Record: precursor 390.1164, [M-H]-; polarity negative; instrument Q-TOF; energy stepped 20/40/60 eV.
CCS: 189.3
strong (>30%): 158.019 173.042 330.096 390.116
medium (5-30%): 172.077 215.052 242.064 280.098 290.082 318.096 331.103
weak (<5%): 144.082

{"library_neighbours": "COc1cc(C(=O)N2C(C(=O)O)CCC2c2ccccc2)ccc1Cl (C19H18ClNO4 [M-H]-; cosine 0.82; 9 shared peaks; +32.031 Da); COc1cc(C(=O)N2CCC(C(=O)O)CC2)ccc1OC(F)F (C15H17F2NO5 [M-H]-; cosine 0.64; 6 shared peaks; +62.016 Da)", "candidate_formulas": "C20H19F2NO5 (+1.4 ppm), C14H21F4NO7 (-4.4 ppm), C19H20F2N3O2P (-6.2 ppm), C10H23F2N7O3S2 (-9.0 ppm); 129 CHNOPSFCl formulas within 10 ppm", "formula": "C20H19F2NO5", "groups": "carboxylic acid; amide; methoxy; benzene ring; pyrrolidine", "smiles": "COc1cc(C(=O)N2C(C(=O)O)CCC2c2ccccc2)ccc1OC(F)F", "name": "(5S)-1-[4-(difluoromethoxy)-3-methoxybenzoyl]-5-phenylpyrrolidine-2-carboxylic acid"}
